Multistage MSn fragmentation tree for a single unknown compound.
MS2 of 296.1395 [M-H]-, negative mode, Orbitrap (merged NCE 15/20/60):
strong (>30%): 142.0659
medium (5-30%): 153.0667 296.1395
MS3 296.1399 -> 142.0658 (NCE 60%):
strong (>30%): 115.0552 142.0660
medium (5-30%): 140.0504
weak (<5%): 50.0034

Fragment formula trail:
C17H18N3O2- -(C7H10N2O2)-> C10H8N-
- Identify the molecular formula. C17H19N3O2
- Tentative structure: O=C(NCC(=O)N1CCCC1)Nc1ccc2ccccc2c1
